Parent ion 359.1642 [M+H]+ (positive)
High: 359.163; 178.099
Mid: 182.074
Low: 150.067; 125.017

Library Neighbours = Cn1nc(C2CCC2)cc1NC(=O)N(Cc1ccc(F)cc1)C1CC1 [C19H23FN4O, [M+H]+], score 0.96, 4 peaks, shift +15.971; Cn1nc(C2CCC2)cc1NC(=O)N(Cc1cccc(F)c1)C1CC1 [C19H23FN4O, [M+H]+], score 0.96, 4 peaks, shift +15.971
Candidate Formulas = C14H20F2N6O3 (+1.2 ppm), C19H23ClN4O (+2.5 ppm), C14H20F6N4 (-6.4 ppm); 73 CHNOPSFCl formulas within 10 ppm
Formula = C19H23ClN4O
Precursor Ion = C19H24ClN4O+
Fragments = 182.074 C10H13ClN+
Smiles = Cn1nc(C2CCC2)cc1NC(=O)N(Cc1ccc(Cl)cc1)C1CC1
Instrument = Bruker timsTOF Pro 2
Collision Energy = 20 eV
Ccs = 194.9
